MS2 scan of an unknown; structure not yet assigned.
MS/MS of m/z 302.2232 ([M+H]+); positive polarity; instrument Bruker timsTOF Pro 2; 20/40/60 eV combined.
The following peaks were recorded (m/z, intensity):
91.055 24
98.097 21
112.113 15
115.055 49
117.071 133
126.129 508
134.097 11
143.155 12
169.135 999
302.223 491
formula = C18H27N3O
smiles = c1ccc2c(c1)CC(NC(=O)NCCC1CCN(C)CC1)C2
